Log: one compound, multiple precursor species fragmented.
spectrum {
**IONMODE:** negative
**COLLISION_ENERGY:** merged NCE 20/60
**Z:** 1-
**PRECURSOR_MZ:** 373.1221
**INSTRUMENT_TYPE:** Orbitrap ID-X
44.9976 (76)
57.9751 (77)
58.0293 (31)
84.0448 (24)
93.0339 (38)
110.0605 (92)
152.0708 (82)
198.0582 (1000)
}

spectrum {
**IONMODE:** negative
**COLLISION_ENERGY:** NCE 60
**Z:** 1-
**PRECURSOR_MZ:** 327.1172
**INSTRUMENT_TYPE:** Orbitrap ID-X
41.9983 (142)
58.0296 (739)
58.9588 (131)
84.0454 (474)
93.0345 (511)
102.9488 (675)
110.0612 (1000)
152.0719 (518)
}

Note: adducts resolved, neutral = 328.1239 from 373.1221 as [M+HCOO]-, 328.1245 from 327.1172 as [M-H]-.
State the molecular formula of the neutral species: C18H20N2O2S. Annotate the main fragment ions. from the [M+HCOO]- precursor, 198.0582 C9H12NO2S-, 152.0708 C8H10NO2-, 110.0605 C6H8NO-, 93.0339 C6H5O-, 58.0293 C2H4NO-. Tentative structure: Cc1ccc(CNC(=O)CCSCc2c[nH]c3ccccc23)o1.
